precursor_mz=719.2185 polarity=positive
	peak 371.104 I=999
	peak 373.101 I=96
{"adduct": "[2M+Na]+", "formula": "C17H20N2O4S", "precursor_ion": "C34H40N4NaO8S2+", "instrument": "Bruker timsTOF Pro 2", "collision_energy": "40 eV", "ccs": "246.5"}
